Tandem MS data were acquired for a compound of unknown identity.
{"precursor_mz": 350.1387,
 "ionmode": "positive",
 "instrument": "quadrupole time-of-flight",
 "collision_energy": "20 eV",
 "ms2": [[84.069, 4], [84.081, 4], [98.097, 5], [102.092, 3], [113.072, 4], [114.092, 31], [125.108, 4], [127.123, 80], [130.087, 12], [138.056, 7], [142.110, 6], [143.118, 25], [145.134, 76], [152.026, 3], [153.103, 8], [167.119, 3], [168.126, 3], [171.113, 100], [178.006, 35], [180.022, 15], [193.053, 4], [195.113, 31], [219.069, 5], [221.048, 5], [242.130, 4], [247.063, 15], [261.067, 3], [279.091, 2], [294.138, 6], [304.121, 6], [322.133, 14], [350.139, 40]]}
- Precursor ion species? [M+H]+
- Enter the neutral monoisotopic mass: 349.1306
- Major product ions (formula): 171.113 C8H15N2O2+, 153.103 C8H13N2O+, 145.134 C7H17N2O+, 143.118 C7H15N2O+, 138.056 C7H8NO2+, 127.123 C7H15N2+, 114.092 C6H12NO+, 98.097 C6H12N+
- Which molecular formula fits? C16H20ClN5O2
- What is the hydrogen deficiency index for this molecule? 9
- Proposed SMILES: CC(O)CN1CCN(C(=O)c2cnnn2-c2ccccc2Cl)CC1
